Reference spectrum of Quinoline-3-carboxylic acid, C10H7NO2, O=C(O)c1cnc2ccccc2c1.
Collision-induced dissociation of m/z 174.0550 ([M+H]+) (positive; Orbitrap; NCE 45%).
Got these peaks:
strong (>30%): 128.0492 130.0649 146.0598 174.0550
medium (5-30%): 103.0538
weak (<5%): 95.0488
